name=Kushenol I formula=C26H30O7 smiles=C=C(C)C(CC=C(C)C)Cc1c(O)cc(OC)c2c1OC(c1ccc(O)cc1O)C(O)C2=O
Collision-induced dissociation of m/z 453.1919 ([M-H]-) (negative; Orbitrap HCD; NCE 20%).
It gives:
intense (>30%)	177.0193 [C9H5O4-] 275.1644 [C17H23O3-] 453.1903 [C26H29O7-]
moderate (5-30%)	149.0244 [C8H5O3-] 151.0401 [C8H7O3-] 421.1639 [C25H25O6-]
faint (<5%)	303.1591 [C18H23O4-] 425.1953 [C25H29O6-] 435.1800 [C26H27O6-]
